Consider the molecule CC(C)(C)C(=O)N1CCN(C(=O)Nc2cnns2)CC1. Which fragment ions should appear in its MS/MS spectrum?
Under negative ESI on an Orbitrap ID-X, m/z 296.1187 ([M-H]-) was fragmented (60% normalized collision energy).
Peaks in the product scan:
high (above 30% of base peak)	70.9830
mid (5-30%)	41.9981, 57.9752
low (below 5%)	77.9650, 97.9699, 100.0763, 128.1075
